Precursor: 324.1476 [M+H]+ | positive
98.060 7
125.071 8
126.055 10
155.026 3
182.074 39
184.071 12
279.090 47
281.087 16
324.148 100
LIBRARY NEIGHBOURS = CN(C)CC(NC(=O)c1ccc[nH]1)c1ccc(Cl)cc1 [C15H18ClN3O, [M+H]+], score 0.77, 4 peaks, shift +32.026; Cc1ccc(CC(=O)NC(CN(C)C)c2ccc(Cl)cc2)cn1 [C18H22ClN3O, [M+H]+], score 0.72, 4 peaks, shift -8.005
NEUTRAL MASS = 323.1401
FORMULA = C16H22ClN3O2
FRAGMENTS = 279.090 C14H16ClN2O2+; 182.074 C10H13ClN+; 126.055 C6H8NO2+; 125.071 C6H9N2O+; 98.060 C5H8NO+
SMILES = CN(C)CC(NC(=O)CN1CCCC1=O)c1ccc(Cl)cc1
NAME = N-[1-(4-chlorophenyl)-2-(dimethylamino)ethyl]-2-(2-oxopyrrolidin-1-yl)acetamide
INSTRUMENT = Bruker timsTOF Pro 2
COLLISION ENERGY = 20 eV
CCS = 177.3
